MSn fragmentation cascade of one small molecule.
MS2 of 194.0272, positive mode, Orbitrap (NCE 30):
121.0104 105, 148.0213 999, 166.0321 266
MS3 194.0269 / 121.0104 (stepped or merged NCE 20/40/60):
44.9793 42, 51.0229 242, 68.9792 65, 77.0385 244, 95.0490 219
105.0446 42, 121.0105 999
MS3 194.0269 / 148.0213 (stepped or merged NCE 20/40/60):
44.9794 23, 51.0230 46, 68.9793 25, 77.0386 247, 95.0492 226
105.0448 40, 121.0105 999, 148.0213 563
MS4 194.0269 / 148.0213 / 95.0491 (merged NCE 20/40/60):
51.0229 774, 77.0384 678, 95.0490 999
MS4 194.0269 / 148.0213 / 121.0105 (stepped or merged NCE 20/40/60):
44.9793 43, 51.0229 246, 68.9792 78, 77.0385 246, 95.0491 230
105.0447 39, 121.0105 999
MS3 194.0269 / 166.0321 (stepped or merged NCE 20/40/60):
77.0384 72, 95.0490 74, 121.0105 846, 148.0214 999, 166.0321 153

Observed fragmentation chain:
C9H8NO2S+, minus CH2O2 gives C8H6NS+, minus CHN gives C7H5S+
C9H8NO2S+, minus CO gives C8H8NOS+
Adduct: [M+H]+
Formula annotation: C9H7NO2S
Q: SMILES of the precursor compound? O=C(O)Cc1nsc2ccccc12
Name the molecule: 1,2-Benzisothiazole-3-acetic acid
